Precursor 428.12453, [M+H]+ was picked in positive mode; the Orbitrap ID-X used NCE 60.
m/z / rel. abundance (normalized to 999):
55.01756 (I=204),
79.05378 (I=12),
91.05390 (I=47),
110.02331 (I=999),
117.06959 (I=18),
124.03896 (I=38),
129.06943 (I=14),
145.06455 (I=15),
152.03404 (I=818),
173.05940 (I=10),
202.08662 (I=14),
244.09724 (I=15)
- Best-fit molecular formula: C23H22ClNO5
- Proposed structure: CC(OC(=O)CCN1C(=O)C2C3C=CC(C4CC34)C2C1=O)C(=O)c1cccc(Cl)c1
